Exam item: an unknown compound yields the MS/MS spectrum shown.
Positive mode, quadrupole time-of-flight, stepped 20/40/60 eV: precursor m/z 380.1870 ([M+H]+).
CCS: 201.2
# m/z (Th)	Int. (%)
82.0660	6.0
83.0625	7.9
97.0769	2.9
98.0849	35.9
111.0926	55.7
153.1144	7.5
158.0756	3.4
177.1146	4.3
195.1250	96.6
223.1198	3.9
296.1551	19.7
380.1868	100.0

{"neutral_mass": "379.1790", "precursor_ion": "C16H26N7O2S+", "fragments": "296.1551 C13H22N5OS+, 223.1198 C10H15N4O2+, 195.1250 C9H15N4O+, 177.1146 C9H13N4+, 153.1144 C7H13N4+, 111.0926 C6H11N2+, 98.0849 C5H10N2+, 82.0660 C5H8N+", "formula": "C16H25N7O2S", "rdbe": "8", "groups": "amide, tertiary amine, piperazine", "smiles": "Cc1nc(CN2CCN(CC(=O)Nc3nnc(CC(C)C)s3)CC2)no1"}
